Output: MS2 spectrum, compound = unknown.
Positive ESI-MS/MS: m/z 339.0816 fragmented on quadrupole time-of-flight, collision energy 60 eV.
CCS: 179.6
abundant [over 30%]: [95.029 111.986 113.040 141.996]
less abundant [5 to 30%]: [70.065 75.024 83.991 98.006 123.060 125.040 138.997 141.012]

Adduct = [M+H]+
Formula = C15H15FN2O4S
Smiles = CC(C)(Oc1ccc(F)cc1)C(=O)NCc1nc(C(=O)O)cs1
